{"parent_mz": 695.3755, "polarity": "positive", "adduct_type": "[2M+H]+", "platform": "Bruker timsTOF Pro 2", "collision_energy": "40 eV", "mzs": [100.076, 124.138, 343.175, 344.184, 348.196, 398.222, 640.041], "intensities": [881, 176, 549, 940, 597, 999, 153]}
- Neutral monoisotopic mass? 347.1845
- Formula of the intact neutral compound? C18H25N3O4
- Which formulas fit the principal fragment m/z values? 100.076 C5H10NO+
- List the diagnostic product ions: 100.076 = methylene-morpholinium
- What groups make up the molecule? amide; lactam; tertiary amine; benzene ring; morpholine
- Which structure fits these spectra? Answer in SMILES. CN1C(=O)C(C)(C)COc2ccc(NC(=O)CN3CCOCC3)cc21
